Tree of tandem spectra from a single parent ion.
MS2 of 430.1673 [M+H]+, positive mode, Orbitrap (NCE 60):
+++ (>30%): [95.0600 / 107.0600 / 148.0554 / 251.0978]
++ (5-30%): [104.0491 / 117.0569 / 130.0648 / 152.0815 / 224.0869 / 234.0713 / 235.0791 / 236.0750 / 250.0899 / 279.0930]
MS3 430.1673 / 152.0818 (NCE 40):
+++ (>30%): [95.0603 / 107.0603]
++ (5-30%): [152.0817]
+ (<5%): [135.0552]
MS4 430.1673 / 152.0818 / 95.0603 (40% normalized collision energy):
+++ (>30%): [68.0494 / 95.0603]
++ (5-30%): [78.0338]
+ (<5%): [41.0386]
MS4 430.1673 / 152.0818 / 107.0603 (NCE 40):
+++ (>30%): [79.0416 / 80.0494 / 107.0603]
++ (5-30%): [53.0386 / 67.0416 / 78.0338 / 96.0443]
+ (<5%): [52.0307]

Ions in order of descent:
C24H21FN5O2+, minus C17H11FN2O gives C7H10N3O+, minus C2H3NO gives C5H7N2+
C24H21FN5O2+, minus C17H11FN2O gives C7H10N3O+, minus CH3NO gives C6H7N2+
1. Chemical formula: C24H20FN5O2
2. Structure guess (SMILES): O=C(Cc1cn(-c2ccccc2)nc1-c1ccc(F)cc1)NCC(=O)Nc1cccnc1
